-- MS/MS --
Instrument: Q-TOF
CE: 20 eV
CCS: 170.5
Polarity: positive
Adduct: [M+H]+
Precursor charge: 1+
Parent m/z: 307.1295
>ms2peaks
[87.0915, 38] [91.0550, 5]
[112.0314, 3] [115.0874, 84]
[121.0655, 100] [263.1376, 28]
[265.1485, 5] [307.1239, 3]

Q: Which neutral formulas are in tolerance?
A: C15H18N2O5 (+2.1 ppm), C8H18F4N6S (-9.0 ppm), C7H21Cl2FN8 (-9.2 ppm); 38 CHNOPSFCl formulas within 10 ppm
Q: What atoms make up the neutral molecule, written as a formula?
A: C15H18N2O5
Q: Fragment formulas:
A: 121.0655 C8H9O+, 115.0874 C5H11N2O+, 87.0915 C4H11N2+
Q: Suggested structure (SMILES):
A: COc1ccccc1CC(=O)N1CCN(C(=O)C(=O)O)CC1
